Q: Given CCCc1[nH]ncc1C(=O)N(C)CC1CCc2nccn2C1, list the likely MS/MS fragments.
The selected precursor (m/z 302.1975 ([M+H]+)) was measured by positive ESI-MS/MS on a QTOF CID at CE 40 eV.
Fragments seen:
Mz 81.0454; h 3
Mz 95.0612; h 6
Mz 109.0400; h 6
Mz 109.0766; h 4
Mz 119.0611; h 11
Mz 121.0766; h 4
Mz 133.0767; h 2
Mz 135.0923; h 50
Mz 137.0712; h 100
Mz 166.1345; h 15
Mz 284.1874; h 2
Mz 302.1988; h 15
